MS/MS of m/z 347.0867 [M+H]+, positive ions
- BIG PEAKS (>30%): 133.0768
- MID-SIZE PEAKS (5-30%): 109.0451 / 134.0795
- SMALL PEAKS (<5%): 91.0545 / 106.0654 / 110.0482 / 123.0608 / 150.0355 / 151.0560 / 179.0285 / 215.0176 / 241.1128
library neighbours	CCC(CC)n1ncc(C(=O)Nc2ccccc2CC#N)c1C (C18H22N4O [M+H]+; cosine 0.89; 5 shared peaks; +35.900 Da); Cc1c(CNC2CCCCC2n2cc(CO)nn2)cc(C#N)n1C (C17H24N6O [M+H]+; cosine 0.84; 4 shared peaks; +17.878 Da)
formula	C17H15FN2O3S
fragments	109.0451 C7H6F+
smiles	c1c(F)cccc1CS(=O)(=O)Cc1nc(-c2ccc(C)cc2)no1
instrument	Bruker timsTOF Pro 2
collision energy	20 eV
ccs	172.2
